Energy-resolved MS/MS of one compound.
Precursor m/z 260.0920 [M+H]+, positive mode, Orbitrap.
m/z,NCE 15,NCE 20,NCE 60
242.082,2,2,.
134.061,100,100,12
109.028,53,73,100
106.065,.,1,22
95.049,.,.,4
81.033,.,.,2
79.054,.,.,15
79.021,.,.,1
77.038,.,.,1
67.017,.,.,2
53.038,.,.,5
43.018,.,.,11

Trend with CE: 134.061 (C8H8NO+) dominant early, 109.028 (C6H5O2+) dominant late.
Q: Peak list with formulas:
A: 134.061 C8H8NO+, 109.028 C6H5O2+, 106.065 C7H8N+, 79.054 C6H7+
Q: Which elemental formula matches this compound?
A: C14H13NO4
Q: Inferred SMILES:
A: Cc1cccc(C(=O)O)c1NC(=O)c1ccoc1C
